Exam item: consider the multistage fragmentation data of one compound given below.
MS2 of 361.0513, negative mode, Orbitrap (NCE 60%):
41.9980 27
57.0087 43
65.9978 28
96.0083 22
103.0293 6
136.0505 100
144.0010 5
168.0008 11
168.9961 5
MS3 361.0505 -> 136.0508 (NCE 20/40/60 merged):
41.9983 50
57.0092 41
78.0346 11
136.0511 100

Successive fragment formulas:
C16H11ClFN4O3- -(C10H5ClFNO2)-> C6H6N3O-
ADDUCT: [M-H]-
FORMULA: C16H12ClFN4O3
CLASS: Pyrrolidines / Phenylpyrrolidines
SMILES: O=C(NNC1CC(=O)N(c2ccc(F)c(Cl)c2)C1=O)c1ccncc1
NAME: N'-[1-(3-chloro-4-fluorophenyl)-2,5-dioxopyrrolidin-3-yl]pyridine-4-carbohydrazide
